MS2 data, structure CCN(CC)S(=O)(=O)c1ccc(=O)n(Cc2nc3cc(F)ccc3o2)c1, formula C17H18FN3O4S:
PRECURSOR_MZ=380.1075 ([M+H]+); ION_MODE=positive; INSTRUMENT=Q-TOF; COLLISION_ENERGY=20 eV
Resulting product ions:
380.108 100
150.035 66
307.019 20
243.057 8
325.030 4
72.082 3
Ion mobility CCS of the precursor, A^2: 190.3
